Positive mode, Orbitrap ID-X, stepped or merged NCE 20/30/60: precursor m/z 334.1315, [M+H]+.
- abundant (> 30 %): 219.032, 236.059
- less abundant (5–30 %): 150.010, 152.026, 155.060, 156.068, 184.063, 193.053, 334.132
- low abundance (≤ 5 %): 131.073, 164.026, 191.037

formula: C17H20ClN3O2
smiles: Cc1c(C(=O)NC2(C)CCOCC2)cnn1-c1ccccc1Cl
